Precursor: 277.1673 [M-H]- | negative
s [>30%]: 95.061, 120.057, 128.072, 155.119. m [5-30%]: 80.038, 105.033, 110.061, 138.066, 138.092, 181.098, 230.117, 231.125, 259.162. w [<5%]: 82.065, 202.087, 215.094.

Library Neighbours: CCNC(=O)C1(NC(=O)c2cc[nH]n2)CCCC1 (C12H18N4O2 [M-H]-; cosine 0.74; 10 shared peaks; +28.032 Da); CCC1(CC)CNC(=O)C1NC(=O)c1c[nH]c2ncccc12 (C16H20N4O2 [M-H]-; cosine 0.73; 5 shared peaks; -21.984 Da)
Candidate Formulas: C14H22N4O2 (+1.1 ppm), C14H30OS2 (+2.8 ppm), C11H23FN4O3 (-3.0 ppm), C9H23ClN8 (+4.2 ppm), C12H21F3N4 (+9.9 ppm); 8 CHNOPSFCl formulas within 10 ppm
Formula: C14H22N4O2
Fragments: 231.125 C12H15N4O-, 181.098 C9H13N2O2-, 155.119 C8H15N2O-, 138.066 C6H8N3O-, 120.057 C6H6N3-, 110.061 C6H8NO-, 95.061 C5H7N2-, 80.038 C4H4N2-
Smiles: CCNC(=O)C1(NC(=O)c2c[nH]c(CC)n2)CCCC1
Instrument: Bruker timsTOF Pro 2
Collision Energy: 40 eV
Ccs: 171.5
